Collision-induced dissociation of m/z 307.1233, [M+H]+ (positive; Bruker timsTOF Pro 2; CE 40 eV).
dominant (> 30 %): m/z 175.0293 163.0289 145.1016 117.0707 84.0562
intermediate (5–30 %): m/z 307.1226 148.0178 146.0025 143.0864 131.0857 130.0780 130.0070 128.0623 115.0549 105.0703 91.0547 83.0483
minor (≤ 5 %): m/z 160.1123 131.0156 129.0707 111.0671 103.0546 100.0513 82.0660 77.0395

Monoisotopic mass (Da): 306.1150. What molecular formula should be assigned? C14H18N4O2S. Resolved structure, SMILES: Cn1cnnc1S(=O)(=O)N1CCC(C)(c2ccccc2)C1.
